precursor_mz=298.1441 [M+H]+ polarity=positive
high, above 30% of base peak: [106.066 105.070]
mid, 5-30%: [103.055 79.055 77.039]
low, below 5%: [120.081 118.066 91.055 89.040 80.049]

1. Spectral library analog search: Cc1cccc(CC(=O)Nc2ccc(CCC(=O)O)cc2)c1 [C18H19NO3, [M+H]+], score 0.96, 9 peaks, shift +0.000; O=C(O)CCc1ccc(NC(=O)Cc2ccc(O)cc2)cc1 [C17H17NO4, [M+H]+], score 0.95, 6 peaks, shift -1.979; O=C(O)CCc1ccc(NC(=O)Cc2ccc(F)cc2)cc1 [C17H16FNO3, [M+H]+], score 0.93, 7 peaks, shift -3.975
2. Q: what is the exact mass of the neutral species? 297.1365
3. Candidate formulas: C9H21FN5O3P (+0.7 ppm), C18H19NO3 (+1.1 ppm), C11H19N7OS (-1.2 ppm), C13H28ClNS2 (+5.6 ppm), C11H24NO6P (+9.1 ppm); 26 CHNOPSFCl formulas within 10 ppm
4. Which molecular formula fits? C18H19NO3
5. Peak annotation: 106.066 C7H8N+; 105.070 C8H9+; 103.055 C8H7+; 79.055 C6H7+; 77.039 C6H5+
6. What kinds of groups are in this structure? carboxylic acid, amide, benzene ring
7. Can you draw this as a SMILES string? c1cc(NC(=O)Cc2ccc(C)cc2)ccc1CCC(=O)O
8. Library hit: 3-{4-[2-(4-methylphenyl)acetamido]phenyl}propanoic acid
9. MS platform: Bruker timsTOF Pro 2
10. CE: 60 eV
11. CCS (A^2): 176.7
